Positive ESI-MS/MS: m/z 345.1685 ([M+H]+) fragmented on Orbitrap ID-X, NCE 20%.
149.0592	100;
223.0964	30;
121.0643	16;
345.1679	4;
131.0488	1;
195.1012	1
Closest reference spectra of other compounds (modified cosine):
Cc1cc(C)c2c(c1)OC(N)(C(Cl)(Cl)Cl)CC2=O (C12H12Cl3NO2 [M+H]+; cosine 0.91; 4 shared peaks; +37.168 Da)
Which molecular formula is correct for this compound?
C20H24O5
Major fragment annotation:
223.0964 C12H15O4+; 149.0592 C9H9O2+; 121.0643 C8H9O+
Compound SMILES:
C(=O)(c1ccccc1OCC)c1cc(OCC)c(OC)cc1OCC
Any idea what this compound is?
(2,5-diethoxy-4-methoxyphenyl)(2-ethoxyphenyl)methanone
